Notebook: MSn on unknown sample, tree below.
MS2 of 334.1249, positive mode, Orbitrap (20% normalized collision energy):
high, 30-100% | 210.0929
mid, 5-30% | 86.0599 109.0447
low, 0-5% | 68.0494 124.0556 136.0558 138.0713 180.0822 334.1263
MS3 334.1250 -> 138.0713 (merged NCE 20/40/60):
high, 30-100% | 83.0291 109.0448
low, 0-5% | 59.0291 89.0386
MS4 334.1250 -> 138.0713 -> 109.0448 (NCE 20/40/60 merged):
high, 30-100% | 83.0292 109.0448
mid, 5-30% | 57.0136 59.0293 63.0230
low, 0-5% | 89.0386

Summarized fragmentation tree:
C18H18F2NO3+ -(C10H9FO3)-> C8H9FN+ -(CH3N)-> C7H6F+
adduct	[M+H]+
formula	C18H17F2NO3
smiles	OCC12COC(c3ccc(F)cc3)N1C(c1ccc(F)cc1)OC2
